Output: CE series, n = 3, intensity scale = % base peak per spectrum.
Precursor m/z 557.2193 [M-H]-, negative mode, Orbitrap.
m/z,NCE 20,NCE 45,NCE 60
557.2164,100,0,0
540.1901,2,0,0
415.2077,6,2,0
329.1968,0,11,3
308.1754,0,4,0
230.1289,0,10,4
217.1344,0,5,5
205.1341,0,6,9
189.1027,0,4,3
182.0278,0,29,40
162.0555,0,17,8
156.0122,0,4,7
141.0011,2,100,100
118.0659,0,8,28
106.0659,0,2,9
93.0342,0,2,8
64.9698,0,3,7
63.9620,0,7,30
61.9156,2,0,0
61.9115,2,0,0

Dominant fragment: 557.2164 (C26H33N6O6S-) at low energy, 141.0011 (C6H5O2S-) at high energy.
{"fragments": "182.0278 C8H8NO2S-; 162.0555 C9H8NO2-; 141.0011 C6H5O2S-; 118.0659 C8H8N-; 63.9620 O2S-", "formula": "C26H34N6O6S", "smiles": "NC(N)=NCCCCC(=O)Nc1ccc(CC(NC(=O)C2CCCN2S(=O)(=O)c2ccccc2)C(=O)O)cc1"}
